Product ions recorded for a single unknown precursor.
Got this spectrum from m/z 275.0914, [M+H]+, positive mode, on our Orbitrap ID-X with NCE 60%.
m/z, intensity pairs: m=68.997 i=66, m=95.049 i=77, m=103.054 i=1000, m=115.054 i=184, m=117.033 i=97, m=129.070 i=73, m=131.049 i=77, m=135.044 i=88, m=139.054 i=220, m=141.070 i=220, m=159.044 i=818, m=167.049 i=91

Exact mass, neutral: 274.0841. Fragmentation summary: 167.049 C12H7O+, 159.044 C10H7O2+, 141.070 C11H9+, 139.054 C11H7+, 135.044 C8H7O2+, 117.033 C8H5O+, 115.054 C9H7+, 103.054 C8H7+. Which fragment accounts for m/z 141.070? C11H9+. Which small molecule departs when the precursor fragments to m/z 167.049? C3H8O4. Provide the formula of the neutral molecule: C15H14O5. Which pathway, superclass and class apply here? Shikimates and Phenylpropanoids > Styrylpyrones. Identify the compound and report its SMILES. C1Oc2ccc(C=CC3CC(OC)=CC(=O)O3)cc2O1. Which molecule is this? Methysticin.
